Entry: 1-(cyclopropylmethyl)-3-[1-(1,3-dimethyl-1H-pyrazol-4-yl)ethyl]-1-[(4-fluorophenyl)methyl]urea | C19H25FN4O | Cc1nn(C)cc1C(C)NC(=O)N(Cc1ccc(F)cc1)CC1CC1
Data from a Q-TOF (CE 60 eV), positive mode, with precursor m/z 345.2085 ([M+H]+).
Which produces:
123.092 [999] <C7H11N2+>
97.076 [838] <C5H9N2+>
109.045 [668] <C7H6F+>
70.029 [457] <C3H4NO+>
166.098 [214] <C8H12N3O+>
82.065 [132] <C5H8N+>
83.029 [72]
80.049 [63] <C5H6N+>
67.042 [62] <C4H5N+>
95.060 [59] <C5H7N2+>
108.068 [55] <C6H8N2+>
81.057 [45]
